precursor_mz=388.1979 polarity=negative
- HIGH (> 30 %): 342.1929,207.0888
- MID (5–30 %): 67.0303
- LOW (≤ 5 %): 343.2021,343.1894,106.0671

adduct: [M+HCOO]-
candidate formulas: C18H25N5O2 (-3.3 ppm), C13H31ClFN5S (+7.1 ppm), C12H27F2N5O4 (-9.9 ppm); 28 CHNOPSFCl formulas within 10 ppm
formula: C18H25N5O2
smiles: CCN(Cc1ccccc1)C(=O)CNC(=O)NC(C)Cn1ccnc1
instrument: Bruker timsTOF Pro 2
collision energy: 20/40/60 eV combined
ccs: 193.1
